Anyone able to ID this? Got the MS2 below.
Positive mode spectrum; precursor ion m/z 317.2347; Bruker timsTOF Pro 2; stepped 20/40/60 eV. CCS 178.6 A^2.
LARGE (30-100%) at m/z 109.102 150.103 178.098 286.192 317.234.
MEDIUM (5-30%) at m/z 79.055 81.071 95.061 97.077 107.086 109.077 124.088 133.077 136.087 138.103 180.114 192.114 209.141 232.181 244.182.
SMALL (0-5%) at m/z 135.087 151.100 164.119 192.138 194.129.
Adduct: [M+H]+
Formula: C18H28N4O
Groups: lactam; secondary amine; pyrazole
Smiles: CN1C(=O)CCC(NC2CCC3(CC2)CC3)C1c1ccnn1C
